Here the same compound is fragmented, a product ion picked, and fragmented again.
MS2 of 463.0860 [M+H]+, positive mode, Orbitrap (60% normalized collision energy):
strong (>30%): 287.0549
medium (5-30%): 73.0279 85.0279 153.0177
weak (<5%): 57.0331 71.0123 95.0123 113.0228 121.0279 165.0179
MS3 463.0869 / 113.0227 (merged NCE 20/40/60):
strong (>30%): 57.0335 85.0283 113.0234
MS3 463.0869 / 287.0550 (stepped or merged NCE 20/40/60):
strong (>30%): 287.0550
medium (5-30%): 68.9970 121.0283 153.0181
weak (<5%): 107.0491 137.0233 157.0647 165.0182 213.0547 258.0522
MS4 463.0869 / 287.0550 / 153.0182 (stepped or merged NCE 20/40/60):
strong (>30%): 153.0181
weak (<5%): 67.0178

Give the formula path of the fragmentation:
C21H19O12+, minus C16H14O9 gives C5H5O3+
C21H19O12+, minus C6H8O6 gives C15H11O6+
Question: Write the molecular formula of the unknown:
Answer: C21H18O12
Question: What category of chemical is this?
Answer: Phenylpropanoids and polyketides > Flavonoids
Question: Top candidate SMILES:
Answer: O=C(O)C1OC(Oc2c(-c3ccc(O)cc3)oc3cc(O)cc(O)c3c2=O)C(O)C(O)C1O
Question: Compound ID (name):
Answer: Kaempferol 3-O-glucuronide
Question: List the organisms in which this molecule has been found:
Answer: Centella asiatica, Phaseolus vulgaris, Foeniculum vulgare, Centella erecta and others
